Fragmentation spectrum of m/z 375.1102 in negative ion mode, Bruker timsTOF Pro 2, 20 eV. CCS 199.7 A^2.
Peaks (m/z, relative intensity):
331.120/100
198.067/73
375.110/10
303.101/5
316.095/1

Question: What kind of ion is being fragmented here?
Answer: [M-H]-
Question: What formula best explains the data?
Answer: C20H16N4O4
Question: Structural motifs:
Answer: carboxylic acid, methoxy, benzene ring, pyrimidine
Question: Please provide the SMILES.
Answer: COc1ccc(-c2nn3c(CCC(=O)O)nc4ccccc4c3nc2=O)cc1
Question: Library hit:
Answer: 3-[3-(4-methoxyphenyl)-2-oxo-2H-[1,2,4]triazino[2,3-c]quinazolin-6-yl]propanoic acid
